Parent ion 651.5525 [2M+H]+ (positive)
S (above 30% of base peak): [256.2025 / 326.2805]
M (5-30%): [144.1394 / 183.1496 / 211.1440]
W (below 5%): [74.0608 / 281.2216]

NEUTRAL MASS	325.2729
FORMULA	C18H35N3O2
PRECURSOR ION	C36H71N6O4+
SMILES	CCC(C)(C)OC1CN(C(=O)NC2CCC(CN(C)C)CC2)C1
NAME	N-{4-[(dimethylamino)methyl]cyclohexyl}-3-[(2-methylbutan-2-yl)oxy]azetidine-1-carboxamide
INSTRUMENT	Bruker timsTOF Pro 2
COLLISION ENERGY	40 eV
CCS	279.8
